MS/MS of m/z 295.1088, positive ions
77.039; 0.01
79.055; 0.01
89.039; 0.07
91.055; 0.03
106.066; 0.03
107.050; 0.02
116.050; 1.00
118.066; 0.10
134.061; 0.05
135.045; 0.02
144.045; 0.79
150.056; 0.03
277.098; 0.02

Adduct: [M+H]+
Formula: C17H14N2O3
Smiles: Cc1ccc(C(=O)O)cc1NC(=O)c1cccc2cc[nH]c12
Instrument: Bruker timsTOF Pro 2
Collision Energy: 40 eV
Ccs: 171.4
